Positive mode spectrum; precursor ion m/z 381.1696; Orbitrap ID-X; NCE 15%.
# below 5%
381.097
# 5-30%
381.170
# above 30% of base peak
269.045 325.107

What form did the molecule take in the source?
[M+H]+
Which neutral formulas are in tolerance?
C23H24O5 (-0.1 ppm), C10H27Cl2FN8O2 (+1.4 ppm), C15H28N2O7S (+1.6 ppm), C14H18F2N10O (-2.6 ppm), C12H27ClF2N4O5 (-3.9 ppm); 49 CHNOPSFCl formulas within 5 ppm
Molecular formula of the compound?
C23H24O5
Give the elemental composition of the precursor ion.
C23H25O5+
What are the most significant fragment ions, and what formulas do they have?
325.107 C19H17O5+; 269.045 C15H9O5+
Ring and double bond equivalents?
12
Chemical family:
Benzopyrans
Which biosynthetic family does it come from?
Shikimates and Phenylpropanoids / Xanthones
Record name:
8-Desoxygartanin
Canonical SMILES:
c12c(O)c(CC=C(C)C)c(O)c(CC=C(C)C)c1oc1c(O)cccc1c2=O
Occurrence, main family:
Clusiaceae
